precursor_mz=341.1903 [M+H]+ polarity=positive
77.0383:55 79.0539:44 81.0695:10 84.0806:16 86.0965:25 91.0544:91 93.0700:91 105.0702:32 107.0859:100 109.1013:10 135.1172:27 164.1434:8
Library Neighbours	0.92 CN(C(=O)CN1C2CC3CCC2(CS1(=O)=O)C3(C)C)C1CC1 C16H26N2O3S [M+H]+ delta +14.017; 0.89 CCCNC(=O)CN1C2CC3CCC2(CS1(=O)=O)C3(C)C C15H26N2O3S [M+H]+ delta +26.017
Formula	C17H28N2O3S
Fragments	135.1172 C10H15+, 107.0859 C8H11+, 105.0702 C8H9+, 93.0700 C7H9+, 91.0544 C7H7+, 86.0965 C5H12N+, 79.0539 C6H7+, 77.0383 C6H5+
Diagnostic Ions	84.0806 = tetrahydropyridinium (piperidine type)
Smiles	CC1(C)C2CCC13CS(=O)(=O)N(CC(=O)N1CCCCC1)C3C2
Instrument	Bruker timsTOF Pro 2
Collision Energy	60 eV
Ccs	178.1
